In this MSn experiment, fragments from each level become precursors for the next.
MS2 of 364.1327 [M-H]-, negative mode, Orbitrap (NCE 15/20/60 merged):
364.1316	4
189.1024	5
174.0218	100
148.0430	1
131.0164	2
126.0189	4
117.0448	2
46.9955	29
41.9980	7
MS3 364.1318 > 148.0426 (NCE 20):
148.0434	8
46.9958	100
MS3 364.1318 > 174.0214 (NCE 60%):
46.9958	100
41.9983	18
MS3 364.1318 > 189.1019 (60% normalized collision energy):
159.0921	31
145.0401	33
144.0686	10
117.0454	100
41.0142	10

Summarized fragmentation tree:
C17H22N3O4S- -(C12H12N2O2)-> C5H10NO2S-
C17H22N3O4S- -(C6H9NO3S)-> C11H13N2O-
{"formula": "C17H23N3O4S", "smiles": "c12ccccc1N(C(=O)NC(CCSC)C(=O)O)C(C(C)C)C(=O)N2"}
